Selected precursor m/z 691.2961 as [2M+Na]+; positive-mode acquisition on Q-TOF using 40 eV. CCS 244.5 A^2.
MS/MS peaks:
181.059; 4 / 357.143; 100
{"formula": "C17H22N2O5", "fragments": "357.143 C17H22N2NaO5+, 181.059 C6H10N2NaO3+", "smiles": "CC(C)(NC(=O)CCN1CCOC1=O)c1ccc2c(c1)OCCO2"}
